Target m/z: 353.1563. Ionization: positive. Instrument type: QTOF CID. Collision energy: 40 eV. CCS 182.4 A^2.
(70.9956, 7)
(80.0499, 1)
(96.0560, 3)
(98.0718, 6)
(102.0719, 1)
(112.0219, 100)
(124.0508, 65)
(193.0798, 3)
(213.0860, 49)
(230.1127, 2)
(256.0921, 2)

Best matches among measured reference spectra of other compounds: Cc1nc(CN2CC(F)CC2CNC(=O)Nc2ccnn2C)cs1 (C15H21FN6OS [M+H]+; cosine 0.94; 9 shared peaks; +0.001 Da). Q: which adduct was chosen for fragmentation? [M+H]+. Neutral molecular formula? C15H21FN6OS. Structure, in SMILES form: Cc1nc(CN2CC(F)CC2CNC(=O)Nc2ccn(C)n2)cs1.
